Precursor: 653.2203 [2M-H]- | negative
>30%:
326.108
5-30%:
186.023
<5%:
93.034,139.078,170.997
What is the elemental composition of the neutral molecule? C15H21NO5S. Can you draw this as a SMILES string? COc1ccc(S(=O)(=O)NCC2CCC(C(=O)O)CC2)cc1. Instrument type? Bruker timsTOF Pro 2. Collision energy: 20/40/60 eV combined. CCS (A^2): 244.7.
